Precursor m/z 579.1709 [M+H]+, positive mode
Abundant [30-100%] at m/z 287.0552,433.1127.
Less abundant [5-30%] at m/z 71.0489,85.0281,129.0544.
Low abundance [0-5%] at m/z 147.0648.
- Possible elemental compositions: C27H30O14 (+0.1 ppm), C18H31F4N8O3PS2 (+0.3 ppm), C22H27N8O9P (-0.4 ppm), C17H28F6N4O11 (-3.9 ppm); 397 CHNOPSFCl formulas within 5 ppm
- Elemental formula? C27H30O14
- Which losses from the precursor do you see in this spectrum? C6H10O4 (an anhydro-deoxyhexose) to 433.1127
- How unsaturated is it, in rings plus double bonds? 13
- Natural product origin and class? Shikimates and Phenylpropanoids / Flavonoids / Flavonols
- What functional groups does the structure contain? phenol; alcohol; glycoside; benzene ring
- Identify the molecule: Kaempferitrin
- Compound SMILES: CC1OC(Oc2cc(O)c3c(=O)c(OC4OC(C)C(O)C(O)C4O)c(-c4ccc(O)cc4)oc3c2)C(O)C(O)C1O
- Anyone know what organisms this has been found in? Arabidopsis thaliana, Chenopodiastrum murale, among others
- Instrument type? Orbitrap ID-X
- Which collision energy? 20% (normalized)
